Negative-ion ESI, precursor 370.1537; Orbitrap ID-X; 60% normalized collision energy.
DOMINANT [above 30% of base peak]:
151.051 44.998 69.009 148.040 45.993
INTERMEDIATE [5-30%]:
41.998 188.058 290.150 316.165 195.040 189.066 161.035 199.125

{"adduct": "[M+Cl]-", "neutral_mass": "335.1845", "candidate_formulas": "C17H25N3O4 (-0.6 ppm), C10H25N9O2S (-2.7 ppm), C18H26FN3S (+3.4 ppm), C17H28ClF2NO (+4.6 ppm), C8H24F3N9S (+4.6 ppm); 14 CHNOPSFCl formulas within 5 ppm", "formula": "C17H25N3O4", "fragments": "290.150 C15H20N3O3-; 199.125 C13H15N2-; 189.066 C10H9N2O2-; 161.035 C8H5N2O2-; 45.993 NO2-; 41.998 CNO-", "diagnostic_ions": "41.998 = cyanate", "groups": "amide; alcohol; tertiary amine; nitro; benzene ring; piperidine", "smiles": "Cc1c(NC(=O)C(C)N2CCCC(C(C)O)C2)cccc1[N+](=O)[O-]"}
